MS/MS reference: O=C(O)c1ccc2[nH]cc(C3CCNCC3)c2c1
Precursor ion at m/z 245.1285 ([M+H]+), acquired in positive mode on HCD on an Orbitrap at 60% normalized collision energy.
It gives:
55.0540 / 1.00,
56.0492 / 0.96,
84.0804 / 0.48,
42.0337 / 0.21,
150.0546 / 0.13,
67.0539 / 0.10,
82.0648 / 0.10
